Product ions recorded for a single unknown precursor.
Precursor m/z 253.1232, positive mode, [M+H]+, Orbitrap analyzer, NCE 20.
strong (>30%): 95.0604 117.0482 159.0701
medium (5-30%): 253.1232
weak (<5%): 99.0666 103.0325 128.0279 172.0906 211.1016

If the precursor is [M+H]+, then M = 253.1232 - 1.0073 = 252.1159 Da.
Considering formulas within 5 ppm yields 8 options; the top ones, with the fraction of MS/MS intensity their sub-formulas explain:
C11H22Cl2N2 -0.3 ppm, 2%
C10H16N6S +0.8 ppm, 100%
C8H18FN4O2P +3.1 ppm, 22%
C7H17FN6OS -3.7 ppm, 98%
Fragment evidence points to C10H16N6S; deviation +0.8 ppm, 6 rings plus double bonds.
Here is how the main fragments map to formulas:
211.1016 C9H15N4S+, loss of CH2N2
172.0906 C7H14N3S+, loss of C3H3N3
159.0701 C5H11N4S+, loss of C5H6N2
117.0482 C4H9N2S+, loss of C6H8N4
99.0666 C3H7N4+, loss of C7H10N2S
95.0604 C5H7N2+, loss of C5H10N4S
Bond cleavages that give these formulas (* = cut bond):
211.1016 *C(=NC)NCCSCc1nc[nH]c1C
172.0906 *NCCSCc1nc[nH]c1C
159.0701 *SCCNC(=NC)NC#N
117.0482 *SCCNC(*)=NC
Identified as cimetidine (C10H16N6S); SMILES: CN=C(NC#N)NCCSCc1nc[nH]c1C
